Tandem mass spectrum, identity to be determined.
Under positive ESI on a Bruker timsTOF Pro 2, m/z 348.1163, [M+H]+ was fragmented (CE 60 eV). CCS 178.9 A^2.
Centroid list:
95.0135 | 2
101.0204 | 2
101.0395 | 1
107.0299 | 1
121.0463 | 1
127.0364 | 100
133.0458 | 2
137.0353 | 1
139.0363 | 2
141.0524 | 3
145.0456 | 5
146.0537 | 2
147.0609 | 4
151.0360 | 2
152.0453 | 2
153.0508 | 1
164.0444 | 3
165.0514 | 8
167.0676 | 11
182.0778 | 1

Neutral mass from [M+H]+: 348.1163 - 1.0073 = 347.1090 Da.
My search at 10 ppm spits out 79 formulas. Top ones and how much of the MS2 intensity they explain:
C10H15F2N9OS +0.5 ppm, 100%
C14H16F3N3O4 -0.8 ppm, 100%
C15H20F2NO4P -2.2 ppm, 100%
C17H15F2N3O3 +2.5 ppm, 100%
C16H20ClF2NO3 -2.7 ppm, 100%
Candidates C17H15F2N3O3 and C14H16F3N3O4 share identical fragment coverage; final call C17H15F2N3O3 (+2.5 ppm, RDBE 11).
Explaining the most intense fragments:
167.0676 C10H9F2+, loss of C7H7N3O3
165.0514 C10H7F2+, loss of C7H9N3O3
164.0444 C7H6N3O2+, loss of C10H10F2O
147.0609 C10H8F+, loss of C7H8FN3O3
127.0364 C7H5F2+, loss of C10H11N3O3
Suggested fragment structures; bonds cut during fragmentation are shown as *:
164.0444 *N(*)Cc1nnc(-c2ccco2)o1
127.0364 *C(*)c1cc(F)ccc1F
The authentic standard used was 5-(2,5-difluorophenyl)-1-{[5-(furan-2-yl)-1,3,4-oxadiazol-2-yl]methyl}pyrrolidin-3-ol, C17H15F2N3O3, SMILES OC1CC(c2cc(F)ccc2F)N(Cc2nnc(-c3ccco3)o2)C1.
Isomeric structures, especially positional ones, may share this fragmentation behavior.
